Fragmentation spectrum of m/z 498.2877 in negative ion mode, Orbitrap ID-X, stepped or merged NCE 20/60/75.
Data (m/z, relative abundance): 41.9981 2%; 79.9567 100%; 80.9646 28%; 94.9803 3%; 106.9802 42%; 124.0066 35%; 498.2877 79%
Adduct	[M-H]-
Neutral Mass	499.2968
Precursor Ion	C26H44NO6S-
Fragments	124.0066 C2H6NO3S-; 106.9802 C2H3O3S-; 80.9646 HO3S-; 79.9567 O3S-
Diagnostic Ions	124.0066 = taurine; 79.9567 = SO3 radical anion; 41.9981 = cyanate
Formula	C26H45NO6S
Rdbe	5
Class	Bile acids, alcohols and derivatives
Np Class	Terpenoids / Steroids / Cholane steroids
Groups	amide; alcohol; sulfonic acid; steroid-type tetracycle
Smiles	C(=O)(CCC(C)C1CCC2C3C(O)CC4CC(O)CCC4(C)C3CCC12C)NCCS(=O)(=O)O
